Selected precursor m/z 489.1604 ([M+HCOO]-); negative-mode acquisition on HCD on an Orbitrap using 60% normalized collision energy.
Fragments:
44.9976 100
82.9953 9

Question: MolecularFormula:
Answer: C25H24N4O2S
Question: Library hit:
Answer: 2-benzyl-1-oxo-N-[1-(2-thienyl)propyl]-1,2,3,4-tetrahydropyrazino[1,2-a]benzimidazole-8-carboxamide
Question: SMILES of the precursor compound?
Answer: CCC(NC(=O)c1ccc2c(c1)nc1n2CCN(Cc2ccccc2)C1=O)c1cccs1
